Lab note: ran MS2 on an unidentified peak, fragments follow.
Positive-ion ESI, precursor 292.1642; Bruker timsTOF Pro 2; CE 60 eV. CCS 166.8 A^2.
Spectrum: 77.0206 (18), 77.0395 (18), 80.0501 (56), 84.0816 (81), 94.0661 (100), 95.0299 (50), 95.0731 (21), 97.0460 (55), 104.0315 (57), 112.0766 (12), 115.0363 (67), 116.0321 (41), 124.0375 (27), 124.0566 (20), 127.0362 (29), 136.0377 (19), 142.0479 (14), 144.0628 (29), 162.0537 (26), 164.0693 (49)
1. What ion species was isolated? [M+H]+
2. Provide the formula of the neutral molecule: C13H20F3N3O
3. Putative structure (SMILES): CNC1CC(C(=O)NCC23CNCC2(C(F)(F)F)C3)C1
